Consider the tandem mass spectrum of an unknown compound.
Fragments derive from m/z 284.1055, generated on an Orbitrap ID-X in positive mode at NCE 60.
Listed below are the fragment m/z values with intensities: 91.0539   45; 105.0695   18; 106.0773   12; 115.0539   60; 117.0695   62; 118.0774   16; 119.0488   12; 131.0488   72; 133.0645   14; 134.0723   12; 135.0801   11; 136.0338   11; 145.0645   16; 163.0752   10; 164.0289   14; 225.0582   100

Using [M+H]+, the arithmetic 284.1055 - 1.0073 gives 283.0982 Da for M.
How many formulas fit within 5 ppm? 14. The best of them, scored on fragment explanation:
C14H18ClNO3 +2.5 ppm, 74%
C12H17N3O3S -3.0 ppm, 79%
C13H18NO4P +3.1 ppm, 74%
C10H11F2N7O -3.9 ppm, 72%
C12H14FN3O4 +4.9 ppm, 74%
m/z 136.0338 fits C8H8S+ from C12H17N3O3S but has no sub-formula in C14H18ClNO3.
Note: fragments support C12H17N3O3S best. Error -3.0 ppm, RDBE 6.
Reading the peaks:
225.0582 C11H13O3S+, loss of CH5N3
145.0645 C10H9O+, loss of C2H9N3O2S
117.0695 C9H9+, loss of C3H9N3O3S
115.0539 C9H7+, loss of C3H11N3O3S
91.0539 C7H7+, loss of C5H11N3O3S; benzyl/tropylium
Compound: CC(C)c1ccc(C(=O)N=C(N)N)cc1S(C)(=O)=O; Formula: C12H17N3O3S
Chemical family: Lipids and lipid-like molecules > Prenol lipids > Monoterpenoids
